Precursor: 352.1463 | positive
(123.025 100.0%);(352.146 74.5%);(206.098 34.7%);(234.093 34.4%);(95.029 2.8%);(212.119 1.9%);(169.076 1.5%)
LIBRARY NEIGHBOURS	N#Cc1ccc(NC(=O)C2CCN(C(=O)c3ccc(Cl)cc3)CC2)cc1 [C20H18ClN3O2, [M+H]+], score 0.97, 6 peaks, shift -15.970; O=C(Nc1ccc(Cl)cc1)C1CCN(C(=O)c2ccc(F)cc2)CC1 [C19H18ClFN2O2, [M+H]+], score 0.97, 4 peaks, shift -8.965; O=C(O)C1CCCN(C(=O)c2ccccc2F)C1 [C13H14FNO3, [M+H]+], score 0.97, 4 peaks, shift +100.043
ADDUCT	[M+H]+
CANDIDATE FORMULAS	C13H18FN9S (+0.1 ppm), C20H18FN3O2 (+2.0 ppm), C13H23F2N5S2 (+7.8 ppm), C8H24F2N7O2PS (-7.9 ppm), C15H16F3N7 (-8.3 ppm); 68 CHNOPSFCl formulas within 10 ppm
FORMULA	C20H18FN3O2
FRAGMENTS	234.093 C13H13FNO2+; 206.098 C12H13FNO+; 123.025 C7H4FO+
RDBE	13
GROUPS	amide; nitrile; benzene ring; piperidine; aryl fluoride
SMILES	N#Cc1ccc(NC(=O)C2CCN(C(=O)c3ccc(F)cc3)CC2)cc1
NAME	N-(4-cyanophenyl)-1-(4-fluorobenzoyl)piperidine-4-carboxamide
INSTRUMENT	Bruker timsTOF Pro 2
COLLISION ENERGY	20 eV
CCS	192.9
